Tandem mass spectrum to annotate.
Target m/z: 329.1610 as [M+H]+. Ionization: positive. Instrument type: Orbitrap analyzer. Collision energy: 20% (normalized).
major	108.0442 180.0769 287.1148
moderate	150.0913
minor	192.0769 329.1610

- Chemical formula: C17H20N4O3
- Enter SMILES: CC(C)Oc1ncccc1CNC(=O)c1cc2c(nn1)CCOC2
- What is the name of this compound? N-{[2-(propan-2-yloxy)pyridin-3-yl]methyl}-5H,7H,8H-pyrano[4,3-c]pyridazine-3-carboxamide
